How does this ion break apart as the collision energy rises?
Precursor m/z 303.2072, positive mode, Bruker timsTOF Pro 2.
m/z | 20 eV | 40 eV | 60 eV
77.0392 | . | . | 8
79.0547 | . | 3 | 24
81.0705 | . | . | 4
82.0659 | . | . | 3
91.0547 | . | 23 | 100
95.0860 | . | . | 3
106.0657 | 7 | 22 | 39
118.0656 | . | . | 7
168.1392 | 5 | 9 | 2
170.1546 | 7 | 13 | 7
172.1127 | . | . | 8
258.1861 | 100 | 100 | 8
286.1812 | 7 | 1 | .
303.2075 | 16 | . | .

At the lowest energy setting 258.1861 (C17H24NO+) is the base peak; at the highest, 91.0547 (C7H7+) is.
State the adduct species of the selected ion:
[M+H]+
List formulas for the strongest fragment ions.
258.1861 C17H24NO+; 170.1546 C10H20NO+; 106.0657 C7H8N+; 91.0547 C7H7+; 79.0547 C6H7+
Based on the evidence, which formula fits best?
C18H26N2O2
Predicted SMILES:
C1(C2CCN(C(=O)C(N)c3ccccc3)CC2)CCOCC1
